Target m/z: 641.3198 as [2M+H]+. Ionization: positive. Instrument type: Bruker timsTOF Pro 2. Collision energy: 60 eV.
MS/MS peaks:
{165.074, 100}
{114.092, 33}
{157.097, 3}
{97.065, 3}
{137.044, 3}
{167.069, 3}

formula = C17H24N2O2S
fragments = 165.074 C10H13S+; 114.092 C6H12NO+
smiles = CCSc1ccc(C(C)NC(=O)NC2CC3CCC2O3)cc1
